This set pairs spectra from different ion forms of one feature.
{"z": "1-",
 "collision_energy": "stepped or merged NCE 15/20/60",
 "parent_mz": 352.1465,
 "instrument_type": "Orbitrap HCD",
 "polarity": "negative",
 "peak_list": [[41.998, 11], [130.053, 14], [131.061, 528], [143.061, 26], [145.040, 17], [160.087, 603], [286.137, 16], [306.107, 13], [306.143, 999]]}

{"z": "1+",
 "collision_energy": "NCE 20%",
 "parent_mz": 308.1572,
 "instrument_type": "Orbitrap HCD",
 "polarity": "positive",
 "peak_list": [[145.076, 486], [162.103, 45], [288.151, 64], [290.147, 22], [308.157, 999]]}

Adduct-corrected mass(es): 307.1483 from 352.1465 as [M+HCOO]-; 307.1499 from 308.1572 as [M+H]+.
{"formula": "C16H19F2N3O", "fragments": "from the [M+H]+ precursor, 288.151 C16H19FN3O+, 162.103 C9H12N3+, 145.076 C9H9N2+", "smiles": "O=C(NCCc1nc2ccccc2[nH]1)C1CCCC(F)(F)C1"}
